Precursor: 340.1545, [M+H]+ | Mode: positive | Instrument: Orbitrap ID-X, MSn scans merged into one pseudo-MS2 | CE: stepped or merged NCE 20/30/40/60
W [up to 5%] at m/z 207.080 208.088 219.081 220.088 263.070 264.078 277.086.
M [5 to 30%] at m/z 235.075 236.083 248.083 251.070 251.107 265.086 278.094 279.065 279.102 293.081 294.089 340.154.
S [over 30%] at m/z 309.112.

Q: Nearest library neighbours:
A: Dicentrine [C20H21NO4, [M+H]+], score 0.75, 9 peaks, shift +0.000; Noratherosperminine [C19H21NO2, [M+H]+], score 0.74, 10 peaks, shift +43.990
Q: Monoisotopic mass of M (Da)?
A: 339.1471
Q: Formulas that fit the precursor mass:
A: C20H21NO4 (+0.5 ppm), C18H23F2NOS (+1.1 ppm), C14H22N5O3P (+3.5 ppm); 23 CHNOPSFCl formulas within 5 ppm
Q: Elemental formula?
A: C20H21NO4
Q: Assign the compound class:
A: Aporphines
Q: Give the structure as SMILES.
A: O1COc2cc3c4c(c21)-c1ccc(OC)c(OC)c1CC4N(C)CC3
Q: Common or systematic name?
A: Crebanine
Q: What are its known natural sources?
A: Stephania venosa, Stephania bancroftii, among others
